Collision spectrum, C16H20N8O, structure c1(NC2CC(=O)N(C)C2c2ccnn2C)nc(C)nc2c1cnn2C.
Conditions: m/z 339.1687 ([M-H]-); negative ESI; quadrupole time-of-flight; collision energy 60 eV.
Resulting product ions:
**high, over 30%** 106.028,121.052,132.032,147.055 [C8H7N2O-],162.079 [C7H8N5-]
**mid, 5 to 30%** 90.010,118.042 [C6H4N3-],145.052 [C7H5N4-],146.047 [C6H4N5-],171.054
**low, up to 5%** 65.014 [C3HN2-],94.041,146.036,160.051 [C8H6N3O-],186.078 [C9H8N5-]
